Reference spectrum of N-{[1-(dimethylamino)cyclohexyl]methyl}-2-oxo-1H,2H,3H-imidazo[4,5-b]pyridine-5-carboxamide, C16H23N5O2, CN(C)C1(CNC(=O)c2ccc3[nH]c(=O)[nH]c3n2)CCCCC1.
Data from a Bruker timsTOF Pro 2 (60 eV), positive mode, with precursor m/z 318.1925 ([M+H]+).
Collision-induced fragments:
large (>30%): m/z 134.035
medium (5-30%): m/z 67.054; 79.029; 95.086; 106.040; 107.024; 162.030
small (<5%): m/z 93.070
CCS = 179.8
